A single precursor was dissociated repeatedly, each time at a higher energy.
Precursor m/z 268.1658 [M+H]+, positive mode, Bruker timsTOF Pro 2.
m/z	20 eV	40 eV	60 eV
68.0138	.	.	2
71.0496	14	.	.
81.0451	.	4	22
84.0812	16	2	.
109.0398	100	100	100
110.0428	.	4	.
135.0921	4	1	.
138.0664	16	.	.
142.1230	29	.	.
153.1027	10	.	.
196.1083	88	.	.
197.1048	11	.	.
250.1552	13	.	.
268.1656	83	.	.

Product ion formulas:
250.1552 C13H20N3O2+, 196.1083 C9H14N3O2+, 142.1230 C8H16NO+, 138.0664 C6H8N3O+, 109.0398 C5H5N2O+, 84.0812 C5H10N+, 81.0451 C4H5N2+, 71.0496 C4H7O+
What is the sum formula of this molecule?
C13H21N3O3
What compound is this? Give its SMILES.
COCC1CN(C(=O)c2cn(C)cn2)CC(C)(C)O1
Proposed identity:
6-(methoxymethyl)-2,2-dimethyl-4-(1-methyl-1H-imidazole-4-carbonyl)morpholine
